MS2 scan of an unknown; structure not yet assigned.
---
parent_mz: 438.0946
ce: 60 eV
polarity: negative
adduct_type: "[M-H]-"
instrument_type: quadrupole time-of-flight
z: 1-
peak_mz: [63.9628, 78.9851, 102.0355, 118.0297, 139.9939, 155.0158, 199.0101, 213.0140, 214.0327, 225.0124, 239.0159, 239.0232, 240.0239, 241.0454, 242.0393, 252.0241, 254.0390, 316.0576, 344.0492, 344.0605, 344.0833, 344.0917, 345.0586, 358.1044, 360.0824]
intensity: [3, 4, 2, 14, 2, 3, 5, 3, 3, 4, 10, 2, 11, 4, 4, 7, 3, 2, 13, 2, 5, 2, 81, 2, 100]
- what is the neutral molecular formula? C22H21N3O3S2
- Structure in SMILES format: COc1ccc(-c2csc3ncnc(NC(C)c4ccc(S(C)(=O)=O)cc4)c23)cc1
- Annotated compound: N-[1-(4-methanesulfonylphenyl)ethyl]-5-(4-methoxyphenyl)thieno[2,3-d]pyrimidin-4-amine
